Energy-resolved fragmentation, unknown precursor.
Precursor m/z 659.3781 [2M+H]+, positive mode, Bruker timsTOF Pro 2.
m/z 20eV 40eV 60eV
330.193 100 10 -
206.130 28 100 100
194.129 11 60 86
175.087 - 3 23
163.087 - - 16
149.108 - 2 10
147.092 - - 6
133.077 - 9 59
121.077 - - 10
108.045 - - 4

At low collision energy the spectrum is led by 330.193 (C17H24N5O2+); at high energy, 206.130 (C11H16N3O+) takes over.
- What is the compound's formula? C17H23N5O2
- Structure, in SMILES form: Cc1cc[nH]c1C(=O)NCC1CCC(=O)N(C)C1c1cnn(C)c1
